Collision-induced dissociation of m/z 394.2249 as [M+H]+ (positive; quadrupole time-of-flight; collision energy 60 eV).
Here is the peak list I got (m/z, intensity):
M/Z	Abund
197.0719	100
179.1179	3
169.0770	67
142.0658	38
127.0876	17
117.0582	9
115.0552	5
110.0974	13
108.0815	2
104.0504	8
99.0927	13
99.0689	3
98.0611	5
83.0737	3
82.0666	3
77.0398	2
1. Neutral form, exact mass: 393.2165
2. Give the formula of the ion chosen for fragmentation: C22H28N5O2+
3. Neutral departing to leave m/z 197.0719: C10H19N3O
4. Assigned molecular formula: C22H27N5O2
5. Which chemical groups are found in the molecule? amide, lactam, tertiary amine, benzene ring, piperidine, pyrimidine
6. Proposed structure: C1(=O)C(N2CCC(NC(=O)c3cnc(-c4ccccc4)nc3C)CC2)CCN1C
